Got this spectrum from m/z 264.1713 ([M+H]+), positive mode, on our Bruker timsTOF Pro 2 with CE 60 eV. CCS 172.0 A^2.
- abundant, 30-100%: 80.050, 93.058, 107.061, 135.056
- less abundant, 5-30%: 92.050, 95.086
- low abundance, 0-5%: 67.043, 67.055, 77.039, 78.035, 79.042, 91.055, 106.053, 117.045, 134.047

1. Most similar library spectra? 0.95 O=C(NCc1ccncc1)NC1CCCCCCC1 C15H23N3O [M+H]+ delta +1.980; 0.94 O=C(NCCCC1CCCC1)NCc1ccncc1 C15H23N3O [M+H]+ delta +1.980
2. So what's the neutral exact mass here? 263.1634
3. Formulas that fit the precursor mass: C7H21N9S (-0.1 ppm), C11H22FN3O3 (-1.9 ppm), C14H21N3O2 (+2.5 ppm), C9H22ClN7 (+5.7 ppm), C7H18FN9O (+8.3 ppm); 7 CHNOPSFCl formulas within 10 ppm
4. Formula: C14H21N3O2
5. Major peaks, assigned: 135.056 C7H7N2O+; 107.061 C6H7N2+; 93.058 C6H7N+; 92.050 C6H6N+; 80.050 C5H6N+
6. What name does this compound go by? 3-[(1-hydroxycyclohexyl)methyl]-1-[(pyridin-4-yl)methyl]urea
7. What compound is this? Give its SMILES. O=C(NCc1ccncc1)NCC1(O)CCCCC1
